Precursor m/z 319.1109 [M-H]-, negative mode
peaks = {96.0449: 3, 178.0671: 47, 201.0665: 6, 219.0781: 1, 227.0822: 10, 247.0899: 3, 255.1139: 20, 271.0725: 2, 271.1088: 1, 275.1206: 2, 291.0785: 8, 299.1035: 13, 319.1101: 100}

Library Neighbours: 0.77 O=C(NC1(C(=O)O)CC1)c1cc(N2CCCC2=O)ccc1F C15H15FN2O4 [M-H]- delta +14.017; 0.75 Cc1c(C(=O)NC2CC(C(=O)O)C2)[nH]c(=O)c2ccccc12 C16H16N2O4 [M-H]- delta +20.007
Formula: C16H17FN2O4
Fragments: 299.1035 C16H15N2O4-, 255.1139 C15H15N2O2-, 178.0671 C10H9FNO-
Neutral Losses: FH (hydrogen fluoride) to 299.1035
Smiles: O=C(NC1(C(=O)O)CCC1)c1cc(N2CCCC2=O)ccc1F
Instrument: Bruker timsTOF Pro 2
Collision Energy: 20 eV
Ccs: 182.9
